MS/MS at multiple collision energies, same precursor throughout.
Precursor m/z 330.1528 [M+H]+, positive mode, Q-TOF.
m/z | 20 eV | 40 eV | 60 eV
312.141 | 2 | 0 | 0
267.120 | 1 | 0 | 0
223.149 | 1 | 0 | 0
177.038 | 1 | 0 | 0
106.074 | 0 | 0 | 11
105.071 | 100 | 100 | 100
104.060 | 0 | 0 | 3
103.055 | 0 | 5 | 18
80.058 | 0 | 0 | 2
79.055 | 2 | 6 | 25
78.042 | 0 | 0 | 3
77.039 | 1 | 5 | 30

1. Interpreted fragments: 105.071 C8H9+; 103.055 C8H7+; 79.055 C6H7+; 77.039 C6H5+
2. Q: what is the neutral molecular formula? C19H23NO2S
3. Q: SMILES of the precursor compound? Cc1ccc(CS(=O)CC(=O)NCCc2ccccc2C)cc1
